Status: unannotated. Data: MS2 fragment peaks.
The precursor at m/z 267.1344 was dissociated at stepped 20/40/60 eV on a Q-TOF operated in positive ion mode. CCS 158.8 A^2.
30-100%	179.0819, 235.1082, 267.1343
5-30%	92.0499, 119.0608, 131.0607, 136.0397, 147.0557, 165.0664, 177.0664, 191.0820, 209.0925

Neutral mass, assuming [M+H]+: 267.1344 - 1.0073 = 266.1271 Da.
At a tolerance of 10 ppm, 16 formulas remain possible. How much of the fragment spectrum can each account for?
C13H18N2O4 +1.8 ppm, 100%
C11H20F2N2OS +2.6 ppm, 23%
C14H14N6 -3.3 ppm, 14%
C7H19N6O3P +5.6 ppm, 62%
C11H15FN6O -7.6 ppm, 20%
The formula C13H18N2O4 best accounts for the observed fragments, at +1.8 ppm and RDBE 6.
Key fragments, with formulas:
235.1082 C12H15N2O3+, loss of methanol (CH4O)
179.0819 C9H11N2O2+, loss of C4H8O2
147.0557 C8H7N2O+, loss of C5H12O3
136.0397 C7H6NO2+, loss of C6H13NO2
119.0608 C7H7N2+, loss of C6H12O4
Here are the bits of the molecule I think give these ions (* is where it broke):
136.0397 *c1ccc(C(=O)OC)cn1
Hit: methyl 6-[2-(methoxymethyl)morpholin-4-yl]pyridine-3-carboxylate, C13H18N2O4, COCC1CN(c2ccc(C(=O)OC)cn2)CCO1
